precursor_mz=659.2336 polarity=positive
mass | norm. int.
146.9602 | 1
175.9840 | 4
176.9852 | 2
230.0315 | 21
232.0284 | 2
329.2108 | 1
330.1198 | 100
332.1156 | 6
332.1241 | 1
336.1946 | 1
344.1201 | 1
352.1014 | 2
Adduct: [2M+H]+. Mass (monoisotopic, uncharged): 329.1119. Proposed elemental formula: C15H23NO3S2. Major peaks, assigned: 330.1198 C15H24NO3S2+; 230.0315 C9H12NO2S2+; 175.9840 C5H6NO2S2+. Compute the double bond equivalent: 5. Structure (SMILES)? O=S(=O)(c1ccsc1)N1CCC(OCC2CCCC2)CC1. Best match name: 4-(cyclopentylmethoxy)-1-(thiophene-3-sulfonyl)piperidine. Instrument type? Bruker timsTOF Pro 2. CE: 40 eV. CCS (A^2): 257.8.
